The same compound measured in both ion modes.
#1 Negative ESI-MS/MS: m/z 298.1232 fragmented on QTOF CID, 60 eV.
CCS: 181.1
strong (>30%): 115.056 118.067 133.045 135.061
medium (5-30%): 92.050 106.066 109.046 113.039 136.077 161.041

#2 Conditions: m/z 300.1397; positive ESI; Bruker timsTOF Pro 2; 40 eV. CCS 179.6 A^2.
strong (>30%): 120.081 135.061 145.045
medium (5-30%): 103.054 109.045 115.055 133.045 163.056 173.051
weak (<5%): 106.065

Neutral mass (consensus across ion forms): 299.1305 from 298.1232 as [M-H]-; 299.1324 from 300.1397 as [M+H]+
1. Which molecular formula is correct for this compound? C18H18FNO2
2. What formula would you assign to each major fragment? from the [M+H]+ precursor, 163.056 C10H8FO+, 145.045 C10H6F+, 135.061 C9H8F+, 120.081 C8H10N+, 115.055 C9H7+
3. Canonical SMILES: O=C(Nc1ccc(CCO)cc1)C1CC1c1cccc(F)c1
